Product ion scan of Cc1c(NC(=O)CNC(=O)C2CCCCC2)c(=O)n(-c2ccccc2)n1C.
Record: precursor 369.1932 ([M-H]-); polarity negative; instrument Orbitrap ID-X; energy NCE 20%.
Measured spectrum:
peak,Ion m/z,Intensity,Ion
1,95.0608,158,C5H7N2-
2,123.0557,562,C6H7N2O-
3,126.0917,97,C7H12NO-
4,202.0976,235,C11H12N3O-
5,214.0614,83,C11H8N3O2-
6,229.0845,335,C12H11N3O2-
7,230.0924,360,C12H12N3O2-
8,242.0924,999,C13H12N3O2-
9,250.1550,116,
10,276.1343,108,C14H18N3O3-
11,354.1688,158,C19H22N4O3-
12,369.1920,607,C20H25N4O3-
